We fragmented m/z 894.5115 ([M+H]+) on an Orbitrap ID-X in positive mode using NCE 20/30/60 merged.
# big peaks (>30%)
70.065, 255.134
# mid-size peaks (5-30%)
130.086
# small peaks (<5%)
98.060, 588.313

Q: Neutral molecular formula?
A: C50H67N7O8
Q: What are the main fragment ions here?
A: 255.134 C12H19N2O4+; 130.086 C6H12NO2+; 70.065 C4H8N+
Q: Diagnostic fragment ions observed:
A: 70.065 = pyrrolinium (proline/pyrrolidine immonium)
Q: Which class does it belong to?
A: Amino acids, peptides, and analogues
Q: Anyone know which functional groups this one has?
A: amide, methoxy, aniline nitrogen, carbamate, benzene ring, pyrrolidine
Q: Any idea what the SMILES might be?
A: COC(=O)NC(C(=O)N1CCCC1C(=O)Nc1ccc(C2CCC(c3ccc(NC(=O)C4CCCN4C(=O)C(NC(=O)OC)C(C)C)cc3)N2c2ccc(C(C)(C)C)cc2)cc1)C(C)C
Q: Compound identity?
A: Ombitasvir
